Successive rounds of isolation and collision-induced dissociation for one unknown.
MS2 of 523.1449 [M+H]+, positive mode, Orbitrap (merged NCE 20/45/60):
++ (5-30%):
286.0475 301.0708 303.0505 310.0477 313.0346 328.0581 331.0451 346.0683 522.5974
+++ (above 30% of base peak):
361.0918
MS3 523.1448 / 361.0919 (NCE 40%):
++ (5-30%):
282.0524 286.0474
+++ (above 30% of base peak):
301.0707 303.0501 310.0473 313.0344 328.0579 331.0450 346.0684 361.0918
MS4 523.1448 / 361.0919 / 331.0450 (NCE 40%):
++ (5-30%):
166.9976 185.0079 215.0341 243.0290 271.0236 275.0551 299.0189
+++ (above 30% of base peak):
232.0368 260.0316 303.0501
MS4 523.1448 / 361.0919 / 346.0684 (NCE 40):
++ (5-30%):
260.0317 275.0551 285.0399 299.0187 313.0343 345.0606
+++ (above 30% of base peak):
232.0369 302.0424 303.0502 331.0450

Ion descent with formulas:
C24H27O13+, minus C6H10O5 gives C18H17O8+, minus C2H6 gives C16H11O8+
C24H27O13+, minus C6H10O5 gives C18H17O8+, minus CH3 gives C17H14O8+
{"formula": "C24H26O13", "smiles": "COc1cc(OC)c(-c2coc3cc(OC4OC(CO)C(O)C(O)C4O)c(OC)c(O)c3c2=O)cc1O"}
